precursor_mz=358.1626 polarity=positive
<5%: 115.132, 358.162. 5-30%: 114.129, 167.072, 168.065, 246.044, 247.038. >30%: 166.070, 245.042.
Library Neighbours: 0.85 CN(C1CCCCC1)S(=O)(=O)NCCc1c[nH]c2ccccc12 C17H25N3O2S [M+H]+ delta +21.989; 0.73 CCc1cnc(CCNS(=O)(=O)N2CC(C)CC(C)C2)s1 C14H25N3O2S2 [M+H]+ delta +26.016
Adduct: [M+H]+
Neutral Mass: 357.1545
Formula: C16H27N3O2S2
Name: N-cyclohexyl-N-methyl{[1-(4-methyl-1,3-thiazol-2-yl)cyclopentyl]amino}sulfonamide
Smiles: O=S(=O)(NC1(c2nc(C)cs2)CCCC1)N(C)C1CCCCC1
Instrument: Bruker timsTOF Pro 2
Collision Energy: 20 eV
Ccs: 181.7
